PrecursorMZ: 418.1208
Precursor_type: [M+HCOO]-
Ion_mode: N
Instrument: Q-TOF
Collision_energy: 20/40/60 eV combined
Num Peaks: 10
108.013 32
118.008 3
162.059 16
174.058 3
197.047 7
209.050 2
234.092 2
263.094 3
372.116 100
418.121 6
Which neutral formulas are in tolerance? C16H24ClN3O3S (-0.2 ppm), C12H23NO12 (+1.5 ppm), C13H19N5O8 (-2.1 ppm), C17H19N5O3S (+4.7 ppm), C12H19F4N5O2S (+8.1 ppm); 103 CHNOPSFCl formulas within 10 ppm. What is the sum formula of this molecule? C16H24ClN3O3S. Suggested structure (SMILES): CN(C)S(=O)(=O)C1CCCN(C(=O)NCCc2cccc(Cl)c2)C1.
